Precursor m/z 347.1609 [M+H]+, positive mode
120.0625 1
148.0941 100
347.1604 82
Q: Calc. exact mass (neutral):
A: 346.1527
Q: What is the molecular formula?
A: C16H24F2N2O2S
Q: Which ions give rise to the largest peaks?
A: 148.0941 C7H12F2N+
Q: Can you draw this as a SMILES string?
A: O=S(=O)(NC1CCN(CC(F)F)CC1)c1ccccc1C(C)C
Q: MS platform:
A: Bruker timsTOF Pro 2
Q: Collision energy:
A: 20 eV
Q: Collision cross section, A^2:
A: 176.2
